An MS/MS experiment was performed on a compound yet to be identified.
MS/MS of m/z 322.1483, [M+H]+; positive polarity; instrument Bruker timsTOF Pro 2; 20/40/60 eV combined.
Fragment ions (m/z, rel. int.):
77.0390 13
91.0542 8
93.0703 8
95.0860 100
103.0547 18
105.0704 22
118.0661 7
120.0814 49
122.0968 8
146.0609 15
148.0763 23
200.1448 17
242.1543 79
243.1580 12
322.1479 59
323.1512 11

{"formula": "C17H23NO3S", "smiles": "C1CC=C(CC(=O)Nc2cccc(CS(C)(=O)=O)c2C)CC1"}
